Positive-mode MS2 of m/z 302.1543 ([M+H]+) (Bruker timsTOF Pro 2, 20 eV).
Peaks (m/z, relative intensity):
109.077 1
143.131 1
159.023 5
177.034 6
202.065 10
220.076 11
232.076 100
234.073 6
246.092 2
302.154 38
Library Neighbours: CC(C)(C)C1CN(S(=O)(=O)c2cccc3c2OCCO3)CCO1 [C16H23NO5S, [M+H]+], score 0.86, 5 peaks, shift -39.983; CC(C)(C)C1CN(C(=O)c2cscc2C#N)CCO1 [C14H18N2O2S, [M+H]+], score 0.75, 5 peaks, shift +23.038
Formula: C13H23N3O3S
Fragments: 232.076 C8H14N3O3S+; 220.076 C7H14N3O3S+; 202.065 C7H12N3O2S+
Smiles: CCn1cnc(S(=O)(=O)N2CCOC(C(C)(C)C)C2)c1
